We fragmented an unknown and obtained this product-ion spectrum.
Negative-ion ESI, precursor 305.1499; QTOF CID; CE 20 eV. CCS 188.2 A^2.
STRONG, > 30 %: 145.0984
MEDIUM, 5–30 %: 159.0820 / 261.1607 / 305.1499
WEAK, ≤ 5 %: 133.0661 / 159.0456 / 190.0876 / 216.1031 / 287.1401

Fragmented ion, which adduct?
[M-H]-
Detected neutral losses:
CO2 (carbon dioxide) to 261.1607
Elemental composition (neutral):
C16H22N2O4
Structural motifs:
carboxylic acid, amide, tertiary amine, benzene ring
Predicted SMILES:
CN(C)CCN(CC(=O)O)C(=O)C1CCOc2ccccc21
